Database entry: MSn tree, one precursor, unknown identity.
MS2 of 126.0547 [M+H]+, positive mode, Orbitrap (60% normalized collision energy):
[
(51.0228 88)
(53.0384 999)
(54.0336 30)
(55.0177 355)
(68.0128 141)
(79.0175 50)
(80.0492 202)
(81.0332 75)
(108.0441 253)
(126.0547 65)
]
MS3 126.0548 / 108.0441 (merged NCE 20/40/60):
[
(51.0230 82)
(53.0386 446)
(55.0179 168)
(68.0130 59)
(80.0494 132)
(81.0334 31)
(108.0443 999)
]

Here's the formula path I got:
C6H8NO2+, minus H2O gives C6H6NO+
Formula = C6H7NO2
Smiles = OCc1ccc(O)cn1
Name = 6-(hydroxymethyl)pyridin-3-ol
